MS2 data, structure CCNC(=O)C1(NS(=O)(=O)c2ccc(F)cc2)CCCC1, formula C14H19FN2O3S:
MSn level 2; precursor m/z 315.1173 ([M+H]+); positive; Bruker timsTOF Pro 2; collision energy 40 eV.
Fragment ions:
67.054 <30>, 72.045 <135>
74.015 <21>, 75.023 <47>
84.081 <260>, 95.029 <999>
112.112 <24>, 123.035 <91>
140.108 <182>, 142.997 <69>
158.008 <41>, 158.992 <822>
160.987 <45>, 242.065 <153>
